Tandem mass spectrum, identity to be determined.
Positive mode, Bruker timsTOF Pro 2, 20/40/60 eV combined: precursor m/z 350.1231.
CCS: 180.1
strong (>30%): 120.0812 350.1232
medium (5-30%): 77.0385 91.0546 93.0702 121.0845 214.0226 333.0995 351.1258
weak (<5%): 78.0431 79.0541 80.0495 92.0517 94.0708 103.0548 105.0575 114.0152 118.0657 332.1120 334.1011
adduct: [M+H]+
formula: C16H14F3N5O
smiles: Cc1cnc(CNC(=O)c2cc3nccc(C(F)(F)F)n3n2)c(C)c1
